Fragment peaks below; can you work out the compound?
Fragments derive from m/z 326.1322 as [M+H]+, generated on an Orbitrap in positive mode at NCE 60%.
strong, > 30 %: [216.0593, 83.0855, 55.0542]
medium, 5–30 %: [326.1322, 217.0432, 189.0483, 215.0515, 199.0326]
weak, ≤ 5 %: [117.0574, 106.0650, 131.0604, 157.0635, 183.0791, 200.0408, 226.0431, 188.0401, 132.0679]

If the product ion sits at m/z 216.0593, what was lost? C7H10O
Assigned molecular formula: C18H19N3OS
Structural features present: amide; benzene ring; imidazole; thiazole
Proposed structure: O=C(Nc1ccc(-c2cn3ccsc3n2)cc1)C1CCCCC1
